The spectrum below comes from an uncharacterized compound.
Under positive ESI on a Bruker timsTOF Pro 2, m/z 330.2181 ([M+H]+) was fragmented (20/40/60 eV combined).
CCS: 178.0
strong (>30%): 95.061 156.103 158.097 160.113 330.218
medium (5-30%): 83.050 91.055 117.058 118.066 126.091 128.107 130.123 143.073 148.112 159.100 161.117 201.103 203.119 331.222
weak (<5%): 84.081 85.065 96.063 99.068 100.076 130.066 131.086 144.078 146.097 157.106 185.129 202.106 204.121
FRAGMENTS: 160.113 C11H14N+, 158.097 C11H12N+, 156.103 C8H14NO2+
FORMULA: C19H27N3O2
RDBE: 8
SMILES: N(C(=O)CC1CCCC1)C1CCC(C(=O)Nc2ccncc2)CC1
